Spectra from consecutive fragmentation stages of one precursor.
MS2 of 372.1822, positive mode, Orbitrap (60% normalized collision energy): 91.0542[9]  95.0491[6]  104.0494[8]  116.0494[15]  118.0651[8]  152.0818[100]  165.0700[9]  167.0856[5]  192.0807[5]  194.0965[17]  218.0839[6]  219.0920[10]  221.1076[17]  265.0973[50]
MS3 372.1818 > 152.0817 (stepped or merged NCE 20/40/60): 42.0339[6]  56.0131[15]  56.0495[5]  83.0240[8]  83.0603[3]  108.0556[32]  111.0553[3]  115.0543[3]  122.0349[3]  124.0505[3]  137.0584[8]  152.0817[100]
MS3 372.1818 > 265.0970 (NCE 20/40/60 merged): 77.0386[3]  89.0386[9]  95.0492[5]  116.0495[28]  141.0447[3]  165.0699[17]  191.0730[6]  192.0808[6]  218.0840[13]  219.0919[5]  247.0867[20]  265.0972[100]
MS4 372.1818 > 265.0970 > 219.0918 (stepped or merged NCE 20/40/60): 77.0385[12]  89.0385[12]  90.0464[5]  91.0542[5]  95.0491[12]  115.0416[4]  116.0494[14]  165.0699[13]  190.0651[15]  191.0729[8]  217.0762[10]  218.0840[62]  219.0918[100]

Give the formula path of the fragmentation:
C22H22N5O+ -(C15H12N2)-> C7H10N3O+
C22H22N5O+ -(C8H11)-> C14H11N5O+
Anyone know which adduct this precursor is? [M+H]+. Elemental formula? C22H21N5O. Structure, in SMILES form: CCc1ncn(C)c1NC(=O)c1cc(-c2ccccc2)n(-c2ccccc2)n1.
